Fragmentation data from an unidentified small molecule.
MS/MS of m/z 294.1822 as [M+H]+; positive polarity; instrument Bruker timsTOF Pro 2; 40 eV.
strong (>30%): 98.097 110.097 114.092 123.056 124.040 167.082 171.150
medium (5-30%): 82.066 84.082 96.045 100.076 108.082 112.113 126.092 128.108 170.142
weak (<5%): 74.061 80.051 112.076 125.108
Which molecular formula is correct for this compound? C15H23N3O3
2D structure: CCN1CCC2OCCN(C(=O)Cc3cc(C)on3)C2C1
